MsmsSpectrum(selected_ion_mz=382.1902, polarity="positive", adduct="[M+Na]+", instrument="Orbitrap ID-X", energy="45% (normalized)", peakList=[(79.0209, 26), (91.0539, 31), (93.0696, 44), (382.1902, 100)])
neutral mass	359.2009
candidate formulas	C11H28F2N7O2P (-0.1 ppm), C20H26FN3O2 (+0.2 ppm), C15H27ClFN7 (+2.6 ppm); 20 CHNOPSFCl formulas within 5 ppm
formula	C20H26FN3O2
rdbe	9
groups	amide, benzene ring, pyrazole, aryl fluoride
smiles	CCCOc1cn(-c2ccc(F)cc2)nc1C(=O)NC1CCCCC1C
